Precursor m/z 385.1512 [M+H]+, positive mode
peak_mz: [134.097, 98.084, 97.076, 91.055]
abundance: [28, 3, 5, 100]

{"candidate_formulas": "C14H23F3N4O3S (-1.0 ppm), C17H22F2N4O2S (+2.0 ppm), C16H30Cl2N2O2S (+8.9 ppm); 119 CHNOPSFCl formulas within 10 ppm", "formula": "C17H22F2N4O2S", "fragments": "134.097 C9H12N+, 97.076 C5H9N2+, 91.055 C7H7+", "diagnostic_ions": "91.055 = benzyl/tropylium", "smiles": "CC1CN(Cc2ccccc2)CCN1S(=O)(=O)c1cnn(CC(F)F)c1", "name": "4-benzyl-1-{[1-(2,2-difluoroethyl)-1H-pyrazol-4-yl]sulfonyl}-2-methylpiperazine", "instrument": "Bruker timsTOF Pro 2", "collision_energy": "40 eV", "ccs": "189.9"}
